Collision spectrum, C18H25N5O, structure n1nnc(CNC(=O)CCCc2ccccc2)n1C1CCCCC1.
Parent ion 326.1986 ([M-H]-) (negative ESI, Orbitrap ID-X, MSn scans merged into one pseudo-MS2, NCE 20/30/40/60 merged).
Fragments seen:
(41.0144) 20 / (41.9984) 16 / (42.0096) 34 / (58.0298) 43 / (123.0929) 85 /
(162.0924) 34 / (244.1201) 100 / (326.1979) 29
